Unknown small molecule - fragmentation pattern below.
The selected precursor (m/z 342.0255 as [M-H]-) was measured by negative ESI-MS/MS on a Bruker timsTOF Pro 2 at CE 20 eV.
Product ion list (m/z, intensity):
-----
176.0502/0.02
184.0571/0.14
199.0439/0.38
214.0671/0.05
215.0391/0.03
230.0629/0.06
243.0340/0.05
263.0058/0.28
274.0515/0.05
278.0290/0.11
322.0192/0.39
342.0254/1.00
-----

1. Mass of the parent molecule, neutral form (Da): 343.0326
2. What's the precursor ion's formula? C14H10F2NO5S-
3. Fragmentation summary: 322.0192 C14H9FNO5S-; 278.0290 C13H9FNO3S-; 263.0058 C12H6FNO3S-
4. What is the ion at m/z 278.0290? C13H9FNO3S-
5. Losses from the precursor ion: FH (hydrogen fluoride) to 322.0192
6. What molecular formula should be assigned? C14H11F2NO5S
7. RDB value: 9
8. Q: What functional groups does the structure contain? carboxylic acid; methoxy; aniline nitrogen; sulfonamide; benzene ring; aryl fluoride
9. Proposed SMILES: c1ccc(NS(=O)(=O)c2c(F)cc(F)cc2OC)cc1C(=O)O
10. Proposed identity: 3-(2,4-difluoro-6-methoxybenzenesulfonamido)benzoic acid
